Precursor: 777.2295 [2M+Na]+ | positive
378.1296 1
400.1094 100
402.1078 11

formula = C21H19N3O2S
precursor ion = C42H38N6NaO4S2+
instrument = Bruker timsTOF Pro 2
collision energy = 20/40/60 eV combined
ccs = 276.3
